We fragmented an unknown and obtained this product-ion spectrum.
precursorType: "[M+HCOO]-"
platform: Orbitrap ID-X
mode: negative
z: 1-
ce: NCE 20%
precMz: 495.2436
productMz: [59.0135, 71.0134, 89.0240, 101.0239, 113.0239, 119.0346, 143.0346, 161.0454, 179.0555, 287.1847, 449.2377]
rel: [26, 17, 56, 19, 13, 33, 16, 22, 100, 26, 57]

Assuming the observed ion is [M+HCOO]-, M is 495.2436 - 44.9982 = 450.2454 Da.
Searched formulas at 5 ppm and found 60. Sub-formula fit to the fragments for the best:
C20H33F3N4O4 0.0 ppm, 100%
C18H30N10O4 +0.6 ppm, 100%
C21H38O10 -2.4 ppm, 100%
Equal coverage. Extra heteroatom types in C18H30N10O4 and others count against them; C21H38O10 stands (-2.4 ppm, RDBE 3).
Candidate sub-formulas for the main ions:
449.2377 C21H37O10-, loss of formic acid from the adduct (CH2O2)
287.1847 C15H27O5-, loss of C7H12O7
179.0555 C6H11O6-, loss of C16H28O6
161.0454 C6H9O5-, loss of C16H30O7
119.0346 C4H7O4-, loss of C18H32O8
89.0240 C3H5O3-, loss of C19H34O9
59.0135 C2H3O2-, loss of C20H36O10; acetate or sugar cross-ring ion
Bond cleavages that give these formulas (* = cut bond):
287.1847 *OC1C(C(C)(C)O)CCC2(CO)C(O)CCC(C)(O)C12
179.0555 *OC1OC(CO)C(O)C(O)C1O
161.0454 *C1OC(CO)C(O)C(O)C1O
119.0346 *OC(CO)C(O)C(*)O
Best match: Dictamnoside D (C21H38O10), SMILES CC(C)(O)C1CCC2(CO)C(O)CCC(C)(O)C2C1OC1OC(CO)C(O)C(O)C1O
Classify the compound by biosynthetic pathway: Terpenoids > Sesquiterpenoids > Eudesmane sesquiterpenoids
From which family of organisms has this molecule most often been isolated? Rutaceae
